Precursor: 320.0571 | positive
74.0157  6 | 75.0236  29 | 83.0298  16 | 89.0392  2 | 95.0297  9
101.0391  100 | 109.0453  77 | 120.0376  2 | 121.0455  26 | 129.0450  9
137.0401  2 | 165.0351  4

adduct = [M+H]+
candidate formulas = C9H16Cl2FN3O4 (-1.1 ppm), C13H12F3NO3S (+2.6 ppm), C10H11ClF5N3O (-3.9 ppm); 69 CHNOPSFCl formulas within 10 ppm
formula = C13H12F3NO3S
fragments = 109.0453 C7H6F+, 101.0391 C8H5+
smiles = Cc1c(S(=O)(=O)N2CC(F)C(F)C2)oc2ccc(F)cc12
name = (3R,4S)-3,4-difluoro-1-[(5-fluoro-3-methyl-1-benzofuran-2-yl)sulfonyl]pyrrolidine
instrument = Bruker timsTOF Pro 2
collision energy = 60 eV
ccs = 165.4
